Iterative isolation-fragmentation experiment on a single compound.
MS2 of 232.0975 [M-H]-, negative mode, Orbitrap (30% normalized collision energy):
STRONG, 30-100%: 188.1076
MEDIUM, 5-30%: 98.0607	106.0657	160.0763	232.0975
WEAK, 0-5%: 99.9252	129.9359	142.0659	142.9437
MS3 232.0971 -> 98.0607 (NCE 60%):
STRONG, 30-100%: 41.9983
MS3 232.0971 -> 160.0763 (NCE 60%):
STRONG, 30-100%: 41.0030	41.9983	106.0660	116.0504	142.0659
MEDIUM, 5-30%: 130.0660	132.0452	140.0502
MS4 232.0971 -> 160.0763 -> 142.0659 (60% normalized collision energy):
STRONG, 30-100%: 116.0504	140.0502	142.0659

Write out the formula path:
C13H14NO3- -(C8H6O2)-> C5H8NO-
C13H14NO3- -(C3H4O2)-> C10H10NO- -(H2O)-> C10H8N-
Question: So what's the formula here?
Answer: C13H15NO3
Question: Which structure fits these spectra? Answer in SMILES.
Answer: Cc1ccc(C(=O)O)cc1NC(=O)C1CCC1
